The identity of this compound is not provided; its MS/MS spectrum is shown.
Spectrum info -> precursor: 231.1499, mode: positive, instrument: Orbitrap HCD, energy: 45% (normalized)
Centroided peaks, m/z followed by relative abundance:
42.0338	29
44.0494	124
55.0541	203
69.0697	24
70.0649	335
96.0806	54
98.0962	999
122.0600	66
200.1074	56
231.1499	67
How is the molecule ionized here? [M+H]+
Exact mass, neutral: 230.1419
The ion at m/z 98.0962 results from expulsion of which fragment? C8H7NO
Q: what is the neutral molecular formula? C14H18N2O
Note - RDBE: 7
Superclass/class: Organoheterocyclic compounds > Indoles and derivatives > Hydroxyindoles
Which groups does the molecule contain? phenol; tertiary amine; benzene ring; indole; piperidine
What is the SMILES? CN1CCC(c2c[nH]c3ccc(O)cc23)CC1
